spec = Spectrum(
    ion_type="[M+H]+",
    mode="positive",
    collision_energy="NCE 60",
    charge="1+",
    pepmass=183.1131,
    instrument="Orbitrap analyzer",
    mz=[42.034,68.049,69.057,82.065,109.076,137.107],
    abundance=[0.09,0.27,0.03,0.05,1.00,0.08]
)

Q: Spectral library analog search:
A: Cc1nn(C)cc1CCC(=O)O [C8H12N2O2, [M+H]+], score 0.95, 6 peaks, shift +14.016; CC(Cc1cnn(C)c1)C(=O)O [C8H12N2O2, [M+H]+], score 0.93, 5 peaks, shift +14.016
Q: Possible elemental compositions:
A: C9H14N2O2 (+1.6 ppm), C6H15FN2O3 (-4.7 ppm)
Q: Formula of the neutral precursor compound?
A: C9H14N2O2
Q: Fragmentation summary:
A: 137.107 C8H13N2+; 109.076 C6H9N2+
Q: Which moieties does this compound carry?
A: carboxylic acid, pyrazole
Q: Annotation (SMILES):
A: CCn1nc(C)c(CC(=O)O)c1C
